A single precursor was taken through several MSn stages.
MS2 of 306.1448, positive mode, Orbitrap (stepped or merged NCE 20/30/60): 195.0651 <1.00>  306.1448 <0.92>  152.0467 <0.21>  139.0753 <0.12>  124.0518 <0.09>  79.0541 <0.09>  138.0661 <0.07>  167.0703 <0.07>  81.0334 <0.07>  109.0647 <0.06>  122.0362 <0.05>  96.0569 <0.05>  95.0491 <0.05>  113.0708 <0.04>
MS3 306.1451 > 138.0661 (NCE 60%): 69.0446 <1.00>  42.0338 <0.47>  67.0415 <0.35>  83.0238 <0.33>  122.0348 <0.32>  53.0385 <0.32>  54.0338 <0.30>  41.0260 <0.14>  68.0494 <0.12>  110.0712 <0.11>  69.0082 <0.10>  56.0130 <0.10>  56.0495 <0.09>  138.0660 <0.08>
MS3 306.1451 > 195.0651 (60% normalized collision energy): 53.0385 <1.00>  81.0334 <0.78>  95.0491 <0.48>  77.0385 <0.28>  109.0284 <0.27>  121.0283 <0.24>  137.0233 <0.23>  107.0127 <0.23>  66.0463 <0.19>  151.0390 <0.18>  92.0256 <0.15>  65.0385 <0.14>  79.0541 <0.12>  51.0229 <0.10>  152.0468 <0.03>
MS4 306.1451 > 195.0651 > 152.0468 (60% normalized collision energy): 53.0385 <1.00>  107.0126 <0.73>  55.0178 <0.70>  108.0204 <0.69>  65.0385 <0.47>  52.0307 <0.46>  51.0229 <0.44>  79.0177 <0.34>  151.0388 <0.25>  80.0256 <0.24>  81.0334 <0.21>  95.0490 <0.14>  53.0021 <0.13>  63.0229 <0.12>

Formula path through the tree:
C15H20N3O4+ -(C9H12O3)-> C6H8N3O+
C15H20N3O4+ -(C5H9N3)-> C10H11O4+ -(C2H3O)-> C8H8O3+
- Precursor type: [M+H]+
- Chemical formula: C15H19N3O4
- Canonical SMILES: COc1cc(C(=O)Nc2cc(C)nn2C)cc(OC)c1OC
